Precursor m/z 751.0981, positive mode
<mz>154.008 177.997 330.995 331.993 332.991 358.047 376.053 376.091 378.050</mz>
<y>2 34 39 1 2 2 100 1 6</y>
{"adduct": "[2M+H]+", "formula": "C17H14ClN3O3S", "smiles": "c1cc(Cl)c(NC(=O)c2csc(-c3ccco3)n2)cc1C(=O)N(C)C", "instrument": "Bruker timsTOF Pro 2", "collision_energy": "40 eV", "ccs": "252.2"}
